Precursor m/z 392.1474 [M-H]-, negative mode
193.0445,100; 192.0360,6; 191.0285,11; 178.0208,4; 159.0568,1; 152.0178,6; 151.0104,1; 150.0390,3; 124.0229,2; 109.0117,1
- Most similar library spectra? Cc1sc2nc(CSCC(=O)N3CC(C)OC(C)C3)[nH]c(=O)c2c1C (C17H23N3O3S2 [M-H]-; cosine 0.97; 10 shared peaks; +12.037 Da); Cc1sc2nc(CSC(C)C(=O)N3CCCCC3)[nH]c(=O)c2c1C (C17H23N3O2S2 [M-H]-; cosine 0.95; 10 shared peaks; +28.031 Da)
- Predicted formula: C19H27N3O2S2
- Fragment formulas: 193.0445 C9H9N2OS-, 192.0360 C9H8N2OS-, 191.0285 C9H7N2OS-, 178.0208 C8H6N2OS-
- Enter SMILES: Cc1sc2nc(CSC(C)C(=O)N3CCC(C)CC3C)[nH]c(=O)c2c1C
- Which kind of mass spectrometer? Bruker timsTOF Pro 2
- Energy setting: 60 eV
- CCS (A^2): 191.2
